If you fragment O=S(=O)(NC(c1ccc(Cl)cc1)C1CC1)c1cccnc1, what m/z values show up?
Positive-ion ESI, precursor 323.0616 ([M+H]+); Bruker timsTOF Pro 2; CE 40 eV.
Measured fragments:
79.0418 427 C5H5N+
80.0496 294 C5H6N+
96.0446 283
125.0157 284 C7H6Cl+
128.0623 297 C10H8+
129.0704 603 C10H9+
130.0782 999 C10H10+
159.0231 885
